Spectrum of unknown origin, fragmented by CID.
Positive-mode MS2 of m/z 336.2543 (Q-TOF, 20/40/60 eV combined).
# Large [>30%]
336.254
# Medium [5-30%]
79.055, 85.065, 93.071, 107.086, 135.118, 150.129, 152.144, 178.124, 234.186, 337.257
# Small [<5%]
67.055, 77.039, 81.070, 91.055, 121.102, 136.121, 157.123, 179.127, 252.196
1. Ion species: [M+H]+
2. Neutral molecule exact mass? 335.2460
3. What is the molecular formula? C20H33NO3
4. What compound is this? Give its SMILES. CC(C)C(OCC1CCCO1)C(=O)N1CC2CC3CC(C2)CC1C3
